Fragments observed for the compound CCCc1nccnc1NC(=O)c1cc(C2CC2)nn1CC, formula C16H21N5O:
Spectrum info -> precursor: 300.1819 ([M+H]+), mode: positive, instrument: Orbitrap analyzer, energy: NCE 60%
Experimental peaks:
m/z: 81.0447 95.0491 106.0525 109.0760 121.0760 137.1074 153.0659 163.0867
Height: 710 647 169 670 243 172 1000 193
